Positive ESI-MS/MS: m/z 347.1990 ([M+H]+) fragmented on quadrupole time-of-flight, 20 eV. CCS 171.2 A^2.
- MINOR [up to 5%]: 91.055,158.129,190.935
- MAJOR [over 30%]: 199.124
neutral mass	346.1906
formula	C20H22N6
fragments	199.124 C13H15N2+
smiles	c1ccc2nnc(CNCc3c(C)nn(Cc4ccccc4)c3C)n2c1
